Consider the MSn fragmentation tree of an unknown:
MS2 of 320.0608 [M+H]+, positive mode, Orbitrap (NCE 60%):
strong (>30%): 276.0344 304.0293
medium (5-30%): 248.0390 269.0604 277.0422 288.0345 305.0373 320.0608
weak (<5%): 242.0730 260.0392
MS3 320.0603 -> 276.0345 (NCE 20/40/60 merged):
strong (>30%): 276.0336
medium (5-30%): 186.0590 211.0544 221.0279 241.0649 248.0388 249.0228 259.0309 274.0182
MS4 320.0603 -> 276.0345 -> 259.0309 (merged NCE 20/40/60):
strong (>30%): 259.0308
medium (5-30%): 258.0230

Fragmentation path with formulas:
C15H12ClFN3O2+ -(C2H4O)-> C13H8ClFN3O+ -(HO)-> C13H7ClFN3+
Question: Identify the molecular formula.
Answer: C15H11ClFN3O2
Question: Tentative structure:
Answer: COc1cc2ncnc(Nc3ccc(F)c(Cl)c3)c2cc1O
